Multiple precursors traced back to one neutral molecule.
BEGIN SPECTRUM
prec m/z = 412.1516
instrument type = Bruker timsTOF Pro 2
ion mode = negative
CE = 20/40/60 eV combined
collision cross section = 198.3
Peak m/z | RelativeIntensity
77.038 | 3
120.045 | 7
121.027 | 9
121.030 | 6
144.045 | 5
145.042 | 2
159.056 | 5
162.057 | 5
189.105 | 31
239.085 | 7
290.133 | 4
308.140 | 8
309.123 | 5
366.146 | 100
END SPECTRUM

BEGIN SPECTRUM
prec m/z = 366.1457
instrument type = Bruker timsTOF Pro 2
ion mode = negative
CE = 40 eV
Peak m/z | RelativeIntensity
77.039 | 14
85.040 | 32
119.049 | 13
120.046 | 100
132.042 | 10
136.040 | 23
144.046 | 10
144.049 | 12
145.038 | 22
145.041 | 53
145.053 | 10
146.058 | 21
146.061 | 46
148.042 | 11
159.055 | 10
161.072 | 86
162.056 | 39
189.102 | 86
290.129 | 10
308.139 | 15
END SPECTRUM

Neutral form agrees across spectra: 367.1534 from 412.1516 as [M+HCOO]-, 367.1530 from 366.1457 as [M-H]-.
Question: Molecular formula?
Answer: C20H21N3O4
Question: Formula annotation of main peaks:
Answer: from the [M+HCOO]- precursor, 366.146 C20H20N3O4-, 308.140 C18H18N3O2-, 189.105 C11H13N2O-, 121.030 C7H5O2-, 120.045 C7H6NO-
Question: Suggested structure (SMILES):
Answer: NC(=O)COc1ccccc1C(=O)N1CCN(C(=O)c2ccccc2)CC1
Question: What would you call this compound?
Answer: 2-[2-(4-benzoylpiperazine-1-carbonyl)phenoxy]acetamide
